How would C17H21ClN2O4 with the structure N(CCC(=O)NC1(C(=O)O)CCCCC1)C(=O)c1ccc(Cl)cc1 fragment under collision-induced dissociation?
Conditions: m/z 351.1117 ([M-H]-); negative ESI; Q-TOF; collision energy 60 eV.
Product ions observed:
**Large (>30%)** 142.087
**Medium (5-30%)** 150.093; 154.008
**Small (<5%)** 152.110; 154.003; 107.039
